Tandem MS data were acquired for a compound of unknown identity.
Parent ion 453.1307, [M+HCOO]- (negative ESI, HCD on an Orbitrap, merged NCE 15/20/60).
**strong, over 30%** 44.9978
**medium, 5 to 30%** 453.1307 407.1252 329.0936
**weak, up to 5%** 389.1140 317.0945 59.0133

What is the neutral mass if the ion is [M+HCOO]-? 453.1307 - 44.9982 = 408.1325 Da.
We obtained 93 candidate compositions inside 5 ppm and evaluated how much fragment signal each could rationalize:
C15H26ClN4O5P -1.1 ppm, 100%
C16H26Cl2N4O4 -1.5 ppm, 100%
C12H29N2O9PS -1.6 ppm, 100%
C15H17F5N6O2 -2.0 ppm, 100%
C21H25ClO6 -3.6 ppm, 100%
Equal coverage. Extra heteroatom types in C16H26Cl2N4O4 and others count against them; C21H25ClO6 stands (-3.6 ppm, RDBE 9).
Observed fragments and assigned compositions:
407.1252 C21H24ClO6-, loss of formic acid from the adduct (CH2O2)
329.0936 C19H18ClO3-, loss of C3H8O5
Assigned: Dapagliflozin / C21H25ClO6 / CCOc1ccc(Cc2cc(C3OC(CO)C(O)C(O)C3O)ccc2Cl)cc1
